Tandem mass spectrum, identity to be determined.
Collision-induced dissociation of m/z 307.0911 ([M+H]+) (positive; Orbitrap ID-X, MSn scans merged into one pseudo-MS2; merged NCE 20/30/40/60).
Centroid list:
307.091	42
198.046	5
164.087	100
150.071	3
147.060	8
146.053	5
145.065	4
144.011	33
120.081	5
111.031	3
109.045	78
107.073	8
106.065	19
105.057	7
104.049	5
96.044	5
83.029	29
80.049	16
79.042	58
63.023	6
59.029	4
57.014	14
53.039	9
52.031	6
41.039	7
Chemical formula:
C15H15FN2O2S
Predicted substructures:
sulfonamide; benzene ring; pyridine; aryl fluoride
Deduced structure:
C1CC1N(Cc1ccc(F)cc1)S(=O)(=O)c1cccnc1
